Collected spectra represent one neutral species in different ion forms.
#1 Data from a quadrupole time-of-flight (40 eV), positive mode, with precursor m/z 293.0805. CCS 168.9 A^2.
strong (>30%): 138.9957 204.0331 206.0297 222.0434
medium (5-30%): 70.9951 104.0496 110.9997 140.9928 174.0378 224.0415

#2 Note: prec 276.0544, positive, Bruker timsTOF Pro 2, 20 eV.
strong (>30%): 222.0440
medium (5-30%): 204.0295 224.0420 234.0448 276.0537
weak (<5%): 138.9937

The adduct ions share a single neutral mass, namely 292.0732 from 293.0805 as [M+H]+, 292.0737 from 276.0544 as [M+H-NH3]+.
Neutral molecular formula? C13H13ClN4O2. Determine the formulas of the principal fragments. from the [M+H-NH3]+ precursor, 234.0448 C11H9ClN3O+; 222.0440 C10H9ClN3O+. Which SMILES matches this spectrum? O=C(N)CCn1ccc(NC(=O)c2cccc(Cl)c2)n1. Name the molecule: N-[1-(2-carbamoylethyl)-1H-pyrazol-3-yl]-3-chlorobenzamide.
